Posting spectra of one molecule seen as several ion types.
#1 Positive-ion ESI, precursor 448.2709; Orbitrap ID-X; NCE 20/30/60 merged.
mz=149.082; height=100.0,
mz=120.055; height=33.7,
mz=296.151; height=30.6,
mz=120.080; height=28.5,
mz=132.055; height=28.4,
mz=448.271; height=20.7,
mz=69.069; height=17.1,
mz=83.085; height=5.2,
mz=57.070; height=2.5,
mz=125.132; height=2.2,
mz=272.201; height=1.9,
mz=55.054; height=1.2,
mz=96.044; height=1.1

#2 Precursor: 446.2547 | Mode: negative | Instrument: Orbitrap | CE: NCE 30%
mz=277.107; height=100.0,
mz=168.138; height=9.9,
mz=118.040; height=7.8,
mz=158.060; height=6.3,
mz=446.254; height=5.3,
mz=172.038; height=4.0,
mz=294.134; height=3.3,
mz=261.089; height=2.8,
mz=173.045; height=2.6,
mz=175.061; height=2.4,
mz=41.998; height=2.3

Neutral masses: 447.2636 from 448.2709 as [M+H]+; 447.2620 from 446.2547 as [M-H]-.
1. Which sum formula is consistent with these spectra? C26H33N5O2
2. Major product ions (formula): from the [M+H]+ precursor, 296.151 C16H18N5O+; 149.082 C7H9N4+; 132.055 C7H6N3+; 120.080 C8H10N+; 120.055 C6H6N3+
3. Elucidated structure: CC(C)C1CCC(C(=O)NC(Cc2ccccc2)C(=O)NCc2nnc3ccccn23)CC1
